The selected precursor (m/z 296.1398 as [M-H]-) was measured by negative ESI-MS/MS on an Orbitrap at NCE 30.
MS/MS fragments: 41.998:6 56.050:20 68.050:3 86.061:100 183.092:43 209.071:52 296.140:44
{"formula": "C17H19N3O2", "smiles": "Cc1ccc(-c2cccnc2)cc1NC(=O)N1CCOCC1"}
